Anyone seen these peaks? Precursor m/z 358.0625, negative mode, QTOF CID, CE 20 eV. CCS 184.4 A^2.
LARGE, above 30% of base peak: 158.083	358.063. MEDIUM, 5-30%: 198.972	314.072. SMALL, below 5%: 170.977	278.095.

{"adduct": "[M-H]-", "formula": "C16H19Cl2NO4", "smiles": "O=C(O)CN(C(=O)CCc1cccc(Cl)c1Cl)C1CCOCC1"}
